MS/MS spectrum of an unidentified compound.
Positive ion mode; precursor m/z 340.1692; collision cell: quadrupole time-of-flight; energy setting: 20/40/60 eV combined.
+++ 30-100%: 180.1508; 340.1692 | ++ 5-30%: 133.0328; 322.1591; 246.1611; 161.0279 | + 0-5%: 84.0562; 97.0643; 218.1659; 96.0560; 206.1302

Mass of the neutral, [M+H]+ basis: 340.1692 - 1.0073 = 339.1619 Da
Mass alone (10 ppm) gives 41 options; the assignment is C16H25N3O3S, error +0.8 ppm, RDBE 6.
Proposed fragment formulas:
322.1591 C16H24N3O2S+, loss of water (H2O)
246.1611 C14H20N3O+, loss of C2H6O2S
180.1508 C10H18N3+, loss of C6H8O3S
161.0279 C6H9O3S+, loss of C10H17N3
133.0328 C5H9O2S+, loss of C11H17N3O
97.0643 C6H9O+, loss of C10H17N3O2S
84.0562 C3H6N3+, loss of C13H20O3S
The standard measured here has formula C16H25N3O3S and structure O=C(CC1CCS(=O)(=O)C1)Nc1cc(CC2CCCCC2)n[nH]1.
